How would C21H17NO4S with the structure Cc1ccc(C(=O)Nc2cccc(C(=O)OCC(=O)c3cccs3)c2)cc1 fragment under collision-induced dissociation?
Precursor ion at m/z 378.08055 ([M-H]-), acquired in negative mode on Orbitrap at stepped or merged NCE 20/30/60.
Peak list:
82.99546 [11] <C4H3S->; 90.03423 [28] <C6H4N->; 91.05464 [6] <C7H7->
92.04992 [20] <C6H6N->; 122.02406 [16]; 209.08355 [39]
210.09140 [30] <C14H12NO->; 238.08633 [7] <C15H12NO2->; 241.07327 [4] <C14H11NO3->
316.09674 [9]; 350.08467 [100] <C20H16NO3S->; 378.07993 [82] <C21H16NO4S->
